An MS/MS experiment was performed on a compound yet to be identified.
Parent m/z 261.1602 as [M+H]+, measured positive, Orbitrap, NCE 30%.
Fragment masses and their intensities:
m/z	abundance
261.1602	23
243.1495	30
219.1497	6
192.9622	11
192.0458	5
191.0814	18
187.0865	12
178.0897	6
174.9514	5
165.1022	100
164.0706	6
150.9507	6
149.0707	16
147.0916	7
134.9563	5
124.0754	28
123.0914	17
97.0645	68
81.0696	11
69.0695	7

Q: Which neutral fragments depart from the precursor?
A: H2O (water) to 243.1495
Q: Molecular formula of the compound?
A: C15H20N2O2
Q: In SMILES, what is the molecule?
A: CC(=O)Nc1cccc(NC(=O)C2CC2(C)C)c1C
